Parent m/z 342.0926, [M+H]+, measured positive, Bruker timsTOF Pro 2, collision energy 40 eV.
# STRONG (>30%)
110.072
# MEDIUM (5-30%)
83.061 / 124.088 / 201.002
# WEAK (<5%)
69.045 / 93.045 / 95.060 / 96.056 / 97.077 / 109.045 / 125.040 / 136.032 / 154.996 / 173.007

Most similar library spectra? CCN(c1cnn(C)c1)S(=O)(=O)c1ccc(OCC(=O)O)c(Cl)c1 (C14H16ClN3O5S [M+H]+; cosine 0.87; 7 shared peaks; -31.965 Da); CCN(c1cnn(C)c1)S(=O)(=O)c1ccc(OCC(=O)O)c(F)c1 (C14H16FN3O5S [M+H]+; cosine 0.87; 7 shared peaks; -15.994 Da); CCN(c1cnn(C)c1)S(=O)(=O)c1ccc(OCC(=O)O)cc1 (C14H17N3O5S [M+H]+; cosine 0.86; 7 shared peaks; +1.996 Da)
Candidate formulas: C14H16FN3O4S (+2.3 ppm), C25H11NO (+3.7 ppm), C8H18F3N3O6S (-4.4 ppm), C11H20NO9P (-6.6 ppm); 86 CHNOPSFCl formulas within 10 ppm
Suggest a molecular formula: C14H16FN3O4S
For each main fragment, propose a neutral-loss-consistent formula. 201.002 C8H6FO3S+, 110.072 C5H8N3+, 83.061 C4H7N2+
Fragment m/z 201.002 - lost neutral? C6H11N3O
2D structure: CCN(c1cnn(C)c1)S(=O)(=O)c1cc(F)c(C)c(C(=O)O)c1
